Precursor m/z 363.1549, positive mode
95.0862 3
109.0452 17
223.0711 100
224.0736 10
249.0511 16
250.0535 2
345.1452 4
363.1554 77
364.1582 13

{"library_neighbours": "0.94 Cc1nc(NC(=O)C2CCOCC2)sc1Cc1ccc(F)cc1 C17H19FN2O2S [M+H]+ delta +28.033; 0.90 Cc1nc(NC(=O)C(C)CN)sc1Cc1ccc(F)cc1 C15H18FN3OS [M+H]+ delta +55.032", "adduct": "[M+H]+", "neutral_mass": "362.1464", "formula": "C19H23FN2O2S", "diagnostic_ions": "109.0452 = fluorobenzyl", "smiles": "Cc1nc(NC(=O)C2CC(C)OC(C)C2)sc1Cc1ccc(F)cc1", "name": "N-{5-[(4-fluorophenyl)methyl]-4-methyl-1,3-thiazol-2-yl}-2,6-dimethyloxane-4-carboxamide", "instrument": "Bruker timsTOF Pro 2", "collision_energy": "20/40/60 eV combined", "ccs": "191.0"}
